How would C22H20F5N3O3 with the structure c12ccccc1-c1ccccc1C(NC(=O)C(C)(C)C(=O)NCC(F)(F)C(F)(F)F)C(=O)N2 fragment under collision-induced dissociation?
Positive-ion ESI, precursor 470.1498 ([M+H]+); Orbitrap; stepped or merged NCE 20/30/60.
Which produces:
**big peaks** 180.0809
**mid-size peaks** 190.0651; 207.0919; 208.0760; 218.0601; 225.1026; 251.0818; 321.1236
**small peaks** 199.0155; 293.1290; 470.1495
